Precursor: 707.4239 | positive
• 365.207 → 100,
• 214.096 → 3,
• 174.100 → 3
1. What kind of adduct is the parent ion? [2M+Na]+
2. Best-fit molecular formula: C18H26N6O
3. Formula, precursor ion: C36H52N12NaO2+
4. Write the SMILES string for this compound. O=C(NCc1ccn(C2CCCC2)n1)N1CCC(n2cccn2)CC1
5. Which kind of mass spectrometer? Bruker timsTOF Pro 2
6. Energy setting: 40 eV
7. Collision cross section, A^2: 260.2
